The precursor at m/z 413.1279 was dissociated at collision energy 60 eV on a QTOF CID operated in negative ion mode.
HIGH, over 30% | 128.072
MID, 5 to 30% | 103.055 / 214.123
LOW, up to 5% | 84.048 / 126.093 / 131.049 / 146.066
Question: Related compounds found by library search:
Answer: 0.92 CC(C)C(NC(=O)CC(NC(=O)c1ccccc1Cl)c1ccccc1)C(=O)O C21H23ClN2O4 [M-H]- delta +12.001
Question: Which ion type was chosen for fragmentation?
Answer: [M-H]-
Question: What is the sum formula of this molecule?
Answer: C22H23ClN2O4
Question: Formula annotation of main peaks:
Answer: 214.123 C14H16NO-; 128.072 C6H10NO2-; 103.055 C8H7-
Question: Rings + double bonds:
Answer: 12
Question: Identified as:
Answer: 1-{3-[(2-chlorophenyl)formamido]-3-phenylpropanoyl}piperidine-3-carboxylic acid
Question: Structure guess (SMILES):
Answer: O=C(NC(CC(=O)N1CCCC(C(=O)O)C1)c1ccccc1)c1ccccc1Cl
